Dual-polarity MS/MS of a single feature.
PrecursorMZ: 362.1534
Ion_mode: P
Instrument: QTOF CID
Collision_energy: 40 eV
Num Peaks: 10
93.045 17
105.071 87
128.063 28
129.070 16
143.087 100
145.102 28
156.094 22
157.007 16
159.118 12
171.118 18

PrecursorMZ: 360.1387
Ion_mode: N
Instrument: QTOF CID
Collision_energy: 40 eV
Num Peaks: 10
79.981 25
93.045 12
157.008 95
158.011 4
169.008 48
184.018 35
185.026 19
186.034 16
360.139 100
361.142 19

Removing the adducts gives 361.1461 from 362.1534 as [M+H]+; 361.1460 from 360.1387 as [M-H]-.
{"formula": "C18H23N3O3S", "fragments": "from the [M-H]- precursor, 186.034 C6H8N3O2S-, 184.018 C6H6N3O2S-, 169.008 C6H5N2O2S-, 157.008 C5H5N2O2S-, 79.981 H2NO2S-", "smiles": "Cc1ccccc1C1(CNc2ncccc2S(N)(=O)=O)CCOCC1"}
